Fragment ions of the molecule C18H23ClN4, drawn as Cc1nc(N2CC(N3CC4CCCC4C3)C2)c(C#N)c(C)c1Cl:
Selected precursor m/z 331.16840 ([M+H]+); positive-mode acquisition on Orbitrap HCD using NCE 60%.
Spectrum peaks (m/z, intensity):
58.06489 8 C3H8N+
81.06948 17 C6H9+
95.08504 12 C7H11+
124.11166 100 C8H14N+
150.12743 36 C10H16N+
220.06360 26 C11H11ClN3+
222.07944 19 C11H13ClN3+
